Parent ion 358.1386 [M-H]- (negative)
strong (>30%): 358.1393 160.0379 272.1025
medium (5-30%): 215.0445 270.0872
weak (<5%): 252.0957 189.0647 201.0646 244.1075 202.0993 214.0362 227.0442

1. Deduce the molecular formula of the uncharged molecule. C16H20F3N3O3
2. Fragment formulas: 272.1025 C12H13F3N3O-, 215.0445 C9H6F3N2O-, 160.0379 C7H5F3N-
3. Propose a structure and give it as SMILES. Cc1nc(C(F)(F)F)ccc1C(=O)N1CCN(C(C)CC(=O)O)CC1
4. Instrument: Bruker timsTOF Pro 2
5. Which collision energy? stepped 20/40/60 eV
6. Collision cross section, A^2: 183.2
